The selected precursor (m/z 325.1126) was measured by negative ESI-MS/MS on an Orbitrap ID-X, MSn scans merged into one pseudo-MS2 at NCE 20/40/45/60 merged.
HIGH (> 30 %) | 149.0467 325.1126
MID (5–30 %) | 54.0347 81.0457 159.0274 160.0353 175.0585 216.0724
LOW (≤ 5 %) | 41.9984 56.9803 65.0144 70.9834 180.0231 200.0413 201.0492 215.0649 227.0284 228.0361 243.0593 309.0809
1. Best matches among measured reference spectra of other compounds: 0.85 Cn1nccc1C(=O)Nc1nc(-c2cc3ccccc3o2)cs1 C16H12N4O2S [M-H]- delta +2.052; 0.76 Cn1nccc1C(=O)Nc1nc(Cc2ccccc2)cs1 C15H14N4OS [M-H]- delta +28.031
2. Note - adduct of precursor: [M-H]-
3. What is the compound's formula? C17H18N4OS
4. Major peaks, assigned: 243.0593 C13H11N2OS-, 216.0724 C12H12N2S-, 81.0457 C4H5N2-
5. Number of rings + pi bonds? 11
6. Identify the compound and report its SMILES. CC(C)c1ccc(-c2csc(NC(=O)c3ccnn3C)n2)cc1
